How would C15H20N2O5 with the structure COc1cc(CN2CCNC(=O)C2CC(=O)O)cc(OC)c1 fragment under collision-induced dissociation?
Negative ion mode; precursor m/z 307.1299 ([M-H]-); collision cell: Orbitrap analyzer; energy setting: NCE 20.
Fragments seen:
- 111.056/100 (C5H7N2O-)
- 151.076/6 (C9H11O2-)
- 155.045/13 (C6H7N2O3-)
- 263.139/10 (C14H19N2O3-)
- 289.118/2 (C15H17N2O4-)
- 307.129/37 (C15H19N2O5-)
